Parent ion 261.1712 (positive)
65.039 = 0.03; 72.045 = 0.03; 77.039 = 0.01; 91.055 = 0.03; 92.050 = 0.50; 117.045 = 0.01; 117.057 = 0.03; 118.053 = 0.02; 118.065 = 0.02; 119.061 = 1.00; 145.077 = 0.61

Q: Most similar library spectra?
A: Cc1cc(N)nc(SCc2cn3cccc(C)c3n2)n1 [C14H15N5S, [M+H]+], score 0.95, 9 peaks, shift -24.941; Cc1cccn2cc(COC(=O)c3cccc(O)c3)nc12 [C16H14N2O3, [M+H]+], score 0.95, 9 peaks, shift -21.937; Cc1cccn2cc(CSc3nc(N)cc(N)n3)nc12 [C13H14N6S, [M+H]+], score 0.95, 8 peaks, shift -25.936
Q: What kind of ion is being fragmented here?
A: [M+H]+
Q: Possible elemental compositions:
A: C14H20N4O (+0.8 ppm), C9H20F4N4 (+5.8 ppm), C13H25ClN2O (-6.2 ppm); 8 CHNOPSFCl formulas within 10 ppm
Q: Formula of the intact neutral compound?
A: C14H20N4O
Q: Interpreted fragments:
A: 145.077 C9H9N2+; 119.061 C7H7N2+
Q: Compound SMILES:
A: CCN(CC)C(=O)NCc1cn2cccc(C)c2n1
Q: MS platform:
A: Bruker timsTOF Pro 2
Q: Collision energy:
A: 60 eV
Q: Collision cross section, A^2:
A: 160.7
